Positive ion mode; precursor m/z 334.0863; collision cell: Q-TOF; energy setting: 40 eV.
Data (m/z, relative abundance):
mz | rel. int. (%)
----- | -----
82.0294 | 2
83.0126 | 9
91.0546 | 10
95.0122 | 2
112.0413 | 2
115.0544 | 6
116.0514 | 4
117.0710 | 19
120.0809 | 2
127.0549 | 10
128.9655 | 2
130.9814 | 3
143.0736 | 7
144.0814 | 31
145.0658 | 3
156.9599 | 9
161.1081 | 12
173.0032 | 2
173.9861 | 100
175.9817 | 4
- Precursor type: [M+H]+
- Identify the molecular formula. C15H15N3O4S
- Which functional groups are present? sulfonamide; benzene ring; furan
- 2D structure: NS(=O)(=O)c1cc(-c2nc(CCCc3ccccc3)no2)co1
